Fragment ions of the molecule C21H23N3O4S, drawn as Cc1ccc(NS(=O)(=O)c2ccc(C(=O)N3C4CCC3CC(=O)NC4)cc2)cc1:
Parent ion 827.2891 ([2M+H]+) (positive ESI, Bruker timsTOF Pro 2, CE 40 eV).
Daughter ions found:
- +++ [above 30% of base peak]: 414.148 [C21H24N3O4S+]
- ++ [5-30%]: 107.072, 210.094
- + [below 5%]: 106.065 [C7H8N+]
CCS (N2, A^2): 220.1
